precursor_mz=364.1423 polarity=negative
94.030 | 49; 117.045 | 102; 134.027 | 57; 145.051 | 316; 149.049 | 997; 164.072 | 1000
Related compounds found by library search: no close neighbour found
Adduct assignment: [M-H]-
Possible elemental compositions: C16H20FN5O4 (-1.0 ppm), C19H19N5O3 (+2.2 ppm), C9H17F6N9 (-4.2 ppm), C10H22F3N5O6 (-7.2 ppm), C11H26F3N5OS2 (-9.6 ppm); 70 CHNOPSFCl formulas within 10 ppm
What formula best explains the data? C19H19N5O3
For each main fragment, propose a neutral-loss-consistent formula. 164.072 C9H10NO2-, 149.049 C6H5N4O-, 145.051 C7H5N4-, 94.030 C5H4NO-
Suggested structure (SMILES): COc1ccc2c(c1)N(C(=O)C(C)n1nnc(-c3ccccc3)n1)CCO2
MS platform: Bruker timsTOF Pro 2
CE: 20/40/60 eV combined
CCS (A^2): 183.4
